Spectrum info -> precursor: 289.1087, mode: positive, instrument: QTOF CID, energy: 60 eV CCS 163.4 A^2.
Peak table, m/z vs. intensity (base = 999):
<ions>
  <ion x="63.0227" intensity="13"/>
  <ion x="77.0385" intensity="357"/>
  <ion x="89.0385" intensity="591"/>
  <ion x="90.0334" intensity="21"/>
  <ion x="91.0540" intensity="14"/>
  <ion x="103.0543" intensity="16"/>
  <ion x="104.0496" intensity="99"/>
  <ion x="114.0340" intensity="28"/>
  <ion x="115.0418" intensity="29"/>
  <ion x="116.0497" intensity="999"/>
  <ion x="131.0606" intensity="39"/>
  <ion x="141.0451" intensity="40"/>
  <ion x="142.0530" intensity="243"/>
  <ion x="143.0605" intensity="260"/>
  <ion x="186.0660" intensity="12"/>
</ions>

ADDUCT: [M+H]+
FORMULA: C17H12N4O
SMILES: Cc1cccc2c1ncn1c(=O)c(-c3ccccc3)nnc21
